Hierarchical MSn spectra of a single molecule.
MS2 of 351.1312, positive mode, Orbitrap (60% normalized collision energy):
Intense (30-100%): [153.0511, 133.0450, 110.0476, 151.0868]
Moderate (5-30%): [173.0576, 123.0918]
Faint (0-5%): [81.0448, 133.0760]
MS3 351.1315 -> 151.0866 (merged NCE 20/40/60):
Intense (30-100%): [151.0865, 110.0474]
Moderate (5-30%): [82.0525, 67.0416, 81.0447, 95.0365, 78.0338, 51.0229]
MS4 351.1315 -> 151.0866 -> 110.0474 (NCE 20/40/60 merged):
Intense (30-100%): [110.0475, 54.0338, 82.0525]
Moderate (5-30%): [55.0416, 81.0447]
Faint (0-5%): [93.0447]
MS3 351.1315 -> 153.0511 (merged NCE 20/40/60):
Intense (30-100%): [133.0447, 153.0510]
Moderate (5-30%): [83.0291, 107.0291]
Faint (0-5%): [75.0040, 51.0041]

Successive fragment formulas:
C18H18F3N2O2+ -(C10H7F3O)-> C8H11N2O+ -(C3H5)-> C5H6N2O+
C18H18F3N2O2+ -(C9H11FN2O2)-> C9H7F2+
Adduct	[M+H]+
Formula	C18H17F3N2O2
Smiles	c1ccc(C(F)(F)F)c(C(C)C(=O)N2CC(C)Oc3ncccc32)c1
